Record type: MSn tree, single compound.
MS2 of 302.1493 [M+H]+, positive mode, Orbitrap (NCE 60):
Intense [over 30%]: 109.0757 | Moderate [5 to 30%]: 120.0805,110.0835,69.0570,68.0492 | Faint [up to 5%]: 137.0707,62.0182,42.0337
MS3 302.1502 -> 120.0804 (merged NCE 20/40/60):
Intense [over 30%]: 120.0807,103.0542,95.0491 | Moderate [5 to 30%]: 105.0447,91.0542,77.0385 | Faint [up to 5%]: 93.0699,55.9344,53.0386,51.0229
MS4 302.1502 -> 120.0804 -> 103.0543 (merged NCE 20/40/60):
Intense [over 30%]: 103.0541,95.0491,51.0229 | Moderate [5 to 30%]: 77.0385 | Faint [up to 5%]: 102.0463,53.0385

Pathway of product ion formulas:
C16H20N3O3+ -(C8H10N2O3)-> C8H10N+ -(H3N)-> C8H7+
1. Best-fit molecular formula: C16H19N3O3
2. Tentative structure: Cc1n[nH]c(C)c1CC(=O)NC(Cc1ccccc1)C(=O)O
